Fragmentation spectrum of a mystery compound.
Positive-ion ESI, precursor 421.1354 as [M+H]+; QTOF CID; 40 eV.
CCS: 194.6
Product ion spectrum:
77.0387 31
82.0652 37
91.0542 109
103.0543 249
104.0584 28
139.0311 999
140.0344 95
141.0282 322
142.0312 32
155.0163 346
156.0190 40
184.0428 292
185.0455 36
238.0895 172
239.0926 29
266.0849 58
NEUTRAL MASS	420.1274
PRECURSOR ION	C21H26ClN2O3S+
FRAGMENTS	238.0895 C12H16NO2S+, 184.0428 C8H10NO2S+, 155.0163 C7H7O2S+, 139.0311 C8H8Cl+, 103.0543 C8H7+
DIAGNOSTIC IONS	91.0542 = benzyl/tropylium, 77.0387 = phenyl
FORMULA	C21H25ClN2O3S
RDBE	10
GROUPS	amide; sulfonamide; benzene ring; piperidine; aryl chloride
NAME	N-[1-(4-chlorophenyl)ethyl]-1-(4-methylbenzenesulfonyl)piperidine-4-carboxamide
SMILES	Clc1ccc(C(C)NC(=O)C2CCN(S(=O)(=O)c3ccc(C)cc3)CC2)cc1
